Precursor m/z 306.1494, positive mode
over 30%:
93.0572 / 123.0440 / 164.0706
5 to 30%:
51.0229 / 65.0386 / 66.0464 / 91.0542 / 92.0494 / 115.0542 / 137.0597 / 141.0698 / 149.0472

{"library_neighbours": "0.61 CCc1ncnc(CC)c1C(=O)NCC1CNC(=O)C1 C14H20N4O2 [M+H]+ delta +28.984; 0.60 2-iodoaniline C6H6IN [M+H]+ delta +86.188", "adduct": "[M+H]+", "formula": "C20H19NO2", "fragments": "164.0706 C9H10NO2+, 141.0698 C11H9+, 123.0440 C7H7O2+, 93.0572 C6H7N+, 92.0494 C6H6N+, 91.0542 C7H7+, 65.0386 C5H5+, 51.0229 C4H3+", "rdbe": "12", "smiles": "Oc1cc2c(cc1O)C(Cc1cccc3ccccc13)NCC2", "instrument": "Orbitrap ID-X, MSn scans merged into one pseudo-MS2", "collision_energy": "stepped or merged NCE 20/30/40/60"}
